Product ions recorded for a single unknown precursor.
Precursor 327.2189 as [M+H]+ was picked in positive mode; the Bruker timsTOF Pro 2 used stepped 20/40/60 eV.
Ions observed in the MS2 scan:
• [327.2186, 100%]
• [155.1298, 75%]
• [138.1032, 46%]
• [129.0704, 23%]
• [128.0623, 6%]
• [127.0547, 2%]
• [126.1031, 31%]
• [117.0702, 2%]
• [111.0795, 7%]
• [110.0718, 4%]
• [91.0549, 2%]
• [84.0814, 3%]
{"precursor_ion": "C19H27N4O+", "formula": "C19H26N4O", "rdbe": "9", "smiles": "c1(C(C)C)nnc(CNC(=O)CC2CCc3ccccc3C2)n1C"}
